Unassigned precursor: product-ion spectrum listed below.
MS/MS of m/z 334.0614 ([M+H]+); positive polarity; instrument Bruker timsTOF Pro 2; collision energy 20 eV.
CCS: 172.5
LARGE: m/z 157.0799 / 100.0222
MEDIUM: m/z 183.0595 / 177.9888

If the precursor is [M+H]+, then M = 334.0614 - 1.0073 = 333.0541 Da.
87 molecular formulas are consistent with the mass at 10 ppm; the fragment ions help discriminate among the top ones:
C8H14F3N5O2S2 +0.1 ppm, 100%
C7H17Cl2N7O2S -0.1 ppm, 100%
C10H12FN5O5S -0.6 ppm, 100%
C11H13F2N5OS2 +3.5 ppm, 100%
In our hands C11H13F2N5OS2 and C8H14F3N5O2S2 covered the product ions equally; we went with C11H13F2N5OS2 (+3.5 ppm, RDBE 7).
Formulas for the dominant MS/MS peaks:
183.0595 C8H11N2OS+, loss of C3H3F2N3S
177.9888 C4H2F2N3OS+, loss of C7H12N2S
157.0799 C7H13N2S+, loss of C4HF2N3OS
Verdict: 1-[5-(difluoromethyl)-1,3,4-thiadiazol-2-yl]-3-ethyl-3-[2-(1,3-thiazol-2-yl)ethyl]urea, formula C11H13F2N5OS2, SMILES CCN(CCc1nccs1)C(=O)Nc1nnc(C(F)F)s1.
